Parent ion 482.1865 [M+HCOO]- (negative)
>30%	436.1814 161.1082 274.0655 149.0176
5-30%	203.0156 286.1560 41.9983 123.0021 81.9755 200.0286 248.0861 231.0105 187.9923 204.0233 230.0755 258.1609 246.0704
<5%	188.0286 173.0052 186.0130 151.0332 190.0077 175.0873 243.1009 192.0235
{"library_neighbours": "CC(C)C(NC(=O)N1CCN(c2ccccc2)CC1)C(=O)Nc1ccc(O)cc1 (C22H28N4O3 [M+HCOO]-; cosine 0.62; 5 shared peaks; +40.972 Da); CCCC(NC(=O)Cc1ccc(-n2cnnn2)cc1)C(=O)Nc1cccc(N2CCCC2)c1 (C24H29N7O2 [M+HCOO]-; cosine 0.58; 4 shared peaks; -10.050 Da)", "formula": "C23H27N5O2S", "neutral_losses": "CH2O2 (formic acid from the adduct) to 436.1814", "diagnostic_ions": "41.9983 = cyanate", "smiles": "N1(c2cccc(NC(=O)C(CCC)NC(=O)c3cnc4snc(C)c4c3)c2)CCCC1", "instrument": "Orbitrap ID-X, MSn scans merged into one pseudo-MS2", "collision_energy": "stepped or merged NCE 15/20/40/60"}
